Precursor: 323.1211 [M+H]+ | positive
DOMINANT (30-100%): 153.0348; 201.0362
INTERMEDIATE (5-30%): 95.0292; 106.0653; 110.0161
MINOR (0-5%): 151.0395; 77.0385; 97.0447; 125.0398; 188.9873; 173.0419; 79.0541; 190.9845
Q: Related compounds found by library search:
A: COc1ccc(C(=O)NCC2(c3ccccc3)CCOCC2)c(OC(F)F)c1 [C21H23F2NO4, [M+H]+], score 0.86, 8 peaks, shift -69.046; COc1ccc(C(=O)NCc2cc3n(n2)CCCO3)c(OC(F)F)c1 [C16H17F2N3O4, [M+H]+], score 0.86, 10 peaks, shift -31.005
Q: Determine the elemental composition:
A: C16H16F2N2O3
Q: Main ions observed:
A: 201.0362 C9H7F2O3+; 153.0348 C8H6FO2+; 151.0395 C8H7O3+; 106.0653 C7H8N+; 77.0385 C6H5+
Q: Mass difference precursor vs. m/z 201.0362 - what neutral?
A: C7H10N2
Q: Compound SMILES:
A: COc1ccc(C(=O)NCc2cccc(C)n2)c(OC(F)F)c1
Q: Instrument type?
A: Bruker timsTOF Pro 2
Q: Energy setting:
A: 40 eV
Q: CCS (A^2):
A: 171.7
